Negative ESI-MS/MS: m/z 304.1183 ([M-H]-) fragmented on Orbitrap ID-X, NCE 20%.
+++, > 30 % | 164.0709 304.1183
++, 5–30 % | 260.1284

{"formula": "C16H19NO5", "smiles": "CCOC(=O)c1ccc(NC(=O)C2CCC(C(=O)O)C2)cc1"}
